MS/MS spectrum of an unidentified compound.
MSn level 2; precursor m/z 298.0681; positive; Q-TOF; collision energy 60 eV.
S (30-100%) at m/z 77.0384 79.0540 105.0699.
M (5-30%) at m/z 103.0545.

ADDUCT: [M+H]+
FORMULA: C12H15N3O2S2
SMILES: CCc1nnc(NS(=O)(=O)Cc2ccccc2C)s1
